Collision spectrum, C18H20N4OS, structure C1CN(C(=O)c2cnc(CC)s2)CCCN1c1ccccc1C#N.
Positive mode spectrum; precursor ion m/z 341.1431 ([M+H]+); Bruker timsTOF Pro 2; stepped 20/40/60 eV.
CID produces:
+++ (> 30 %) at m/z 112.0219 140.0170 341.1437.
++ (5–30 %) at m/z 228.1136 200.0826.
+ (≤ 5 %) at m/z 142.0135 145.0764 131.0612 197.0754 200.1186.
